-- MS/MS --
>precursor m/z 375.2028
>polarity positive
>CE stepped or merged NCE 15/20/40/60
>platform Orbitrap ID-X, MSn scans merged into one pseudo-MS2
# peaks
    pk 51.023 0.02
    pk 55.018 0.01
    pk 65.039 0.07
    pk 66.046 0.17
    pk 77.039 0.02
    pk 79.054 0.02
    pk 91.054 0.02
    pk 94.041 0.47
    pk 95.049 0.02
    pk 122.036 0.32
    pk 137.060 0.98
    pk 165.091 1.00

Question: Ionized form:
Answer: [M+H]+
Question: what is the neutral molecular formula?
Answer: C19H26N4O4
Question: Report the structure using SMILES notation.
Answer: CCOc1ccc(CNC(=O)N2CCCC(c3nc(C)no3)C2)cc1OC
